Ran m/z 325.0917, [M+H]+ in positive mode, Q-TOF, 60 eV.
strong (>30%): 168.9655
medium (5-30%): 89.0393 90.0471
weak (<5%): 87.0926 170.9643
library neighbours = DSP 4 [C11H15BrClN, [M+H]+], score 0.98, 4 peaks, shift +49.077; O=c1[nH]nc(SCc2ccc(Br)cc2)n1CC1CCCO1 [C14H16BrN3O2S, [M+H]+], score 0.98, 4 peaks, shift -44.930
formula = C15H21BrN2O
smiles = CCC(Cc1ccccc1Br)C(=O)N1CCC(N)C1
